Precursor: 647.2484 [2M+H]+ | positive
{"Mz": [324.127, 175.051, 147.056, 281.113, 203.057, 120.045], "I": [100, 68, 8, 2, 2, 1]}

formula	C14H15F2N5O2
smiles	c1c(C(=O)N(CC(F)F)C2CC2)ccc(OC)c1-n1cnnn1
instrument	Bruker timsTOF Pro 2
collision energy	stepped 20/40/60 eV
ccs	235.5
